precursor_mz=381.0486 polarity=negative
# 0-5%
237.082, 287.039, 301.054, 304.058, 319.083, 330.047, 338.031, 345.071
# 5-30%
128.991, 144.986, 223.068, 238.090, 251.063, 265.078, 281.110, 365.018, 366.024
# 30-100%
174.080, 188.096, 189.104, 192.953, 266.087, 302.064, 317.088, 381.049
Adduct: [M-H]-
Neutral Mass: 382.0554
Candidate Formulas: C17H16ClFN2O3S (+1.2 ppm), C12H12Cl2N10O (-3.6 ppm), C14H15Cl2F3N4O (-4.3 ppm), C18H6F4N6 (-8.2 ppm); 203 CHNOPSFCl formulas within 10 ppm
Formula: C17H16ClFN2O3S
Fragments: 366.024 C16H12ClFN2O3S-, 365.018 C16H11ClFN2O3S-, 302.064 C16H13FNO2S-, 192.953 C6H3ClFO2S-, 189.104 C11H13N2O-, 188.096 C11H12N2O-, 174.080 C10H10N2O-, 128.991 C6H3ClF-
Smiles: CC1CC(=O)N(C)c2ccc(NS(=O)(=O)c3cc(F)ccc3Cl)cc21
Name: 2-chloro-N-(1,4-dimethyl-2-oxo-1,2,3,4-tetrahydroquinolin-6-yl)-5-fluorobenzene-1-sulfonamide
Instrument: Bruker timsTOF Pro 2
Collision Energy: 40 eV
Ccs: 184.4
